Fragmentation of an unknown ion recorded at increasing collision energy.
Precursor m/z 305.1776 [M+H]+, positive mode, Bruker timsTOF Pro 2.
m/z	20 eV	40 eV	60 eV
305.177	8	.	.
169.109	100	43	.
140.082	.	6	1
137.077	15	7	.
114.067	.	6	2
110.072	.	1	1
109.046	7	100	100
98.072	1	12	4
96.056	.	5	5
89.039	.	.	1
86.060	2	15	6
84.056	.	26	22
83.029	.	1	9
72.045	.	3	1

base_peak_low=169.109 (C7H13N4O+); base_peak_high=109.046 (C7H6F+)
{"fragments": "169.109 C7H13N4O+, 137.077 C9H10F+, 109.046 C7H6F+, 98.072 C4H8N3+, 86.060 C4H8NO+, 84.056 C3H6N3+", "formula": "C16H21FN4O", "smiles": "CCC(c1ccc(F)cc1)N1CCOC(c2nncn2C)C1"}
